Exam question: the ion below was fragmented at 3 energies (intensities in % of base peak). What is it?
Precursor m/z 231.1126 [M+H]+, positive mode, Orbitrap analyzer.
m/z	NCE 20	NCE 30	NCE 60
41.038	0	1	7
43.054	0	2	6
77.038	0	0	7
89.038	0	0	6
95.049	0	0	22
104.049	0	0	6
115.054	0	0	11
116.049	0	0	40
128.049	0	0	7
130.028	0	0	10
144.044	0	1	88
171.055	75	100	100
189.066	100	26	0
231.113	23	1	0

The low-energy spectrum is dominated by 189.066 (C10H9N2O2+), the high-energy spectrum by 171.055 (C10H7N2O+).
Question: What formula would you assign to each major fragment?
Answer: 189.066 C10H9N2O2+, 171.055 C10H7N2O+
Question: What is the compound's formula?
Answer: C13H14N2O2
Question: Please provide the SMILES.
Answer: CC(C)n1ncc(C(=O)O)c1-c1ccccc1
